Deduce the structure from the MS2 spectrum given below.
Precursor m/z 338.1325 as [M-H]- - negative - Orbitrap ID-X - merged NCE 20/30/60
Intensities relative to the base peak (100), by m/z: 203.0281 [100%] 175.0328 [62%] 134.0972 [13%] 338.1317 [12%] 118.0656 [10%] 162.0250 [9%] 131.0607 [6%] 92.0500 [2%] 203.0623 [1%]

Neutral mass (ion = [M-H]-): 338.1325 + 1.0073 = 339.1398 Da.
formula_candidates=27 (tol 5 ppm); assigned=C19H21N3OS; error=-2.2 ppm; rdbe=11
Reading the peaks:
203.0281 C10H7N2OS-, loss of C9H13N
175.0328 C9H7N2S-, loss of C10H13NO
162.0250 C8H6N2S-, loss of C11H14NO
134.0972 C9H12N-, loss of C10H8N2OS
118.0656 C8H8N-, loss of C11H12N2OS
Substructures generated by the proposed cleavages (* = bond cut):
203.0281 *C(=O)CSc1nc2c(C)cccc2[nH]1
175.0328 *CSc1nc2c(C)cccc2[nH]1
162.0250 *Sc1nc2c(C)cccc2[nH]1
134.0972 *N(c1ccccc1)C(C)C
We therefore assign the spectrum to Cc1cccc2[nH]c(SCC(=O)N(c3ccccc3)C(C)C)nc12, a compound of formula C19H21N3OS.
